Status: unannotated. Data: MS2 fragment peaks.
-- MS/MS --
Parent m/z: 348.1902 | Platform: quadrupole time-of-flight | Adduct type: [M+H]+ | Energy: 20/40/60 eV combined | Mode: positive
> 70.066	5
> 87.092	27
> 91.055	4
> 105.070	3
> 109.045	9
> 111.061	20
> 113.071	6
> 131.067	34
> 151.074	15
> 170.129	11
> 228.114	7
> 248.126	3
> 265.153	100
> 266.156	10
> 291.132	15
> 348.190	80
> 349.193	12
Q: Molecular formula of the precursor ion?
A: C16H25F3N3O2+
Q: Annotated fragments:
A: 265.153 C12H20F3N2O+, 131.067 C7H9F2+, 87.092 C4H11N2+
Q: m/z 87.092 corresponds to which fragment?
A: C4H11N2+
Q: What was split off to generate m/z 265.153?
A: C4H5NO
Q: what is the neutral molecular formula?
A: C16H24F3N3O2
Q: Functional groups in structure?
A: amide; urea; pyrrolidine; trifluoromethyl
Q: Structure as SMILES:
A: O=C(NC1CC1)NC1CCN(C(=O)C2CCCC(C(F)(F)F)C2)C1
Q: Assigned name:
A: 3-cyclopropyl-1-{1-[3-(trifluoromethyl)cyclohexanecarbonyl]pyrrolidin-3-yl}urea
